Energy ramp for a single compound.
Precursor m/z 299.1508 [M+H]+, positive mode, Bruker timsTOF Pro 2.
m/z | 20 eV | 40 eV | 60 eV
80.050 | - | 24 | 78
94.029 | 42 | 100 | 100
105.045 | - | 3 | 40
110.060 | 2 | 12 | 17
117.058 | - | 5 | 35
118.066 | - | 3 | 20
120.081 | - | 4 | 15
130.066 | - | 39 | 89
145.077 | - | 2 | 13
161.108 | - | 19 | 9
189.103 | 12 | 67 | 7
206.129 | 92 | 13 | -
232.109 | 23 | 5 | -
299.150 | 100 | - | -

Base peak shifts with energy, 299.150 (C16H19N4O2+) first, then 94.029 (C5H4NO+) at the top of the ramp.
{"fragments": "232.109 C12H14N3O2+, 206.129 C11H16N3O+, 189.103 C11H13N2O+, 161.108 C10H13N2+, 145.077 C9H9N2+, 130.066 C9H8N+, 120.081 C8H10N+, 118.066 C8H8N+", "formula": "C16H18N4O2", "name": "N-{[(2R,3S)-1-methyl-5-oxo-2-(pyridin-4-yl)pyrrolidin-3-yl]methyl}-1H-pyrrole-2-carboxamide", "smiles": "CN1C(=O)CC(CNC(=O)c2ccc[nH]2)C1c1ccncc1"}
